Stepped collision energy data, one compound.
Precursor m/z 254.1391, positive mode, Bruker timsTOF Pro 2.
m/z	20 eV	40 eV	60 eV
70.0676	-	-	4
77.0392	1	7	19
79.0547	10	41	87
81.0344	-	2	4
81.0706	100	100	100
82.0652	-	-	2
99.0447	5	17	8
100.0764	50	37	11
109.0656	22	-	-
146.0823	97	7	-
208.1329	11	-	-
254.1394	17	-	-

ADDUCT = [M+H]+
FORMULA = C13H19NO4
SMILES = O=C(NC1(C(=O)O)CCOCC1)C1CC=CCC1
